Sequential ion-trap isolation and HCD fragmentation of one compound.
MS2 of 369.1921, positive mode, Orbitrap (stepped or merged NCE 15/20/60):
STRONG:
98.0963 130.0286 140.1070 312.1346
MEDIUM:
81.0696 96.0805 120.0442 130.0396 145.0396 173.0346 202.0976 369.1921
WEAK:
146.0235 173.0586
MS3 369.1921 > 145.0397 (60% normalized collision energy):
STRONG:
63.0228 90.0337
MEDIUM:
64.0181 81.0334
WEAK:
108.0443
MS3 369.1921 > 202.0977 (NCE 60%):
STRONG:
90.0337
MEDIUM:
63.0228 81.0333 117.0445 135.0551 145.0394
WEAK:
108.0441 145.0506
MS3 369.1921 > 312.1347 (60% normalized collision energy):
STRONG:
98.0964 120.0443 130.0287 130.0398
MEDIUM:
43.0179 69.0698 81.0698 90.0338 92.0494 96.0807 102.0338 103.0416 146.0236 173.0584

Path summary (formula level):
C20H25N4O3+ -(C12H20N2O2)-> C8H5N2O+
C20H25N4O3+ -(C9H13NO2)-> C11H12N3O+
C20H25N4O3+ -(C3H7N)-> C17H18N3O3+
1. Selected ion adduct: [M+H]+
2. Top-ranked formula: C20H24N4O3
3. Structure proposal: CC(=O)NC(c1nc(-c2ccc(C(=O)NC3CC3)cc2)no1)C1CCCC1
4. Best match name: 4-{5-[cyclopentyl(acetamido)methyl]-1,2,4-oxadiazol-3-yl}-N-cyclopropylbenzamide
